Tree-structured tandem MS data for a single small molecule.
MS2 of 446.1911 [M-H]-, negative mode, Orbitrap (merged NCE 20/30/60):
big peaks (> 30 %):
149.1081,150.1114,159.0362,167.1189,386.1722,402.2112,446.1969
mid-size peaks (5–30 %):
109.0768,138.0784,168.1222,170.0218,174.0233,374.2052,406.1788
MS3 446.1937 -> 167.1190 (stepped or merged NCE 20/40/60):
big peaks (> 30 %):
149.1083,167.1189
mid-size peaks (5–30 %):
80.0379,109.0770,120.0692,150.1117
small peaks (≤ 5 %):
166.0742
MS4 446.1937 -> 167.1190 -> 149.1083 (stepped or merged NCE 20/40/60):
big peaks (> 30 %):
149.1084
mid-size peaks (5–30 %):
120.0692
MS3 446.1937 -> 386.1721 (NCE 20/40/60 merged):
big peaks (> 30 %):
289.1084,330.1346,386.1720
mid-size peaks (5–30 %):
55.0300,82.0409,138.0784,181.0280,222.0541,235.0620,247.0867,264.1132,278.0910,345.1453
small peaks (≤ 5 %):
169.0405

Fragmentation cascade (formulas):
C21H23F3N7O- -(F3H3)-> C21H20N7O-
What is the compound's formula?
C21H24F3N7O
Structure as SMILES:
CNc1nc(C)nc(NC2CCCC(C(=O)NCc3ccc(C#N)cc3C(F)(F)F)C2)n1
